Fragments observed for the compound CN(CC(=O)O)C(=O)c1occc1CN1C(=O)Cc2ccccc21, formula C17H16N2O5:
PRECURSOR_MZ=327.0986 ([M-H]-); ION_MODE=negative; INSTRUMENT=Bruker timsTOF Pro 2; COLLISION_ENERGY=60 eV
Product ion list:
over 30% | 131.038 [C8H5NO-] 132.046 [C8H6NO-]
5 to 30% | 116.051 [C8H6N-] 144.046 [C9H6NO-] 182.062 [C12H8NO-]
up to 5% | 140.051 [C10H6N-] 154.065 [C11H8N-] 166.066 [C12H8N-] 168.046 [C11H6NO-]
